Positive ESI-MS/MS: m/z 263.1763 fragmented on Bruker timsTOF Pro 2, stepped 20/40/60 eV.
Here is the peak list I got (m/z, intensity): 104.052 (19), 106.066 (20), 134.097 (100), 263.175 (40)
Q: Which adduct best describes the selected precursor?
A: [M+H]+
Q: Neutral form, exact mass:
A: 262.1681
Q: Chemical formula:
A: C15H22N2O2
Q: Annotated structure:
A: CCN(CC(=O)N1CCC(O)CC1)c1ccccc1
Q: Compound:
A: 2-[ethyl(phenyl)amino]-1-(4-hydroxypiperidin-1-yl)ethan-1-one
